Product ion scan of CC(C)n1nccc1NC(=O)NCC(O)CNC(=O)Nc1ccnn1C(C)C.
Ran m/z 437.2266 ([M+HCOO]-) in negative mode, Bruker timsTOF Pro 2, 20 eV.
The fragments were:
> 30 %: m/z 240.1465 391.2200
5–30 %: m/z 115.0509 222.1362 266.1254
Collision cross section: 208.2
